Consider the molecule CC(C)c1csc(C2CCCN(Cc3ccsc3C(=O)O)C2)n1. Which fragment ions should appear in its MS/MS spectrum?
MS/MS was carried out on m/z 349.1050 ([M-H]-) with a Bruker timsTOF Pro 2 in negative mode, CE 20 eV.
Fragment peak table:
180.0851 999 C10H14NS-
192.0835 51
271.1275 39
305.1148 805 C16H21N2S2-
349.1036 47 C17H21N2O2S2-
CCS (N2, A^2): 203.1
